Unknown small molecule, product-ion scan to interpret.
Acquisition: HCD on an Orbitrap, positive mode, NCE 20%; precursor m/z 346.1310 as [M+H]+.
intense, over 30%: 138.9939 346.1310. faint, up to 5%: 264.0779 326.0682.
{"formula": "C18H20ClN3O2", "smiles": "O=C(c1ccccc1Cl)N1CCCC(Cc2nc(C3CC3)no2)C1"}
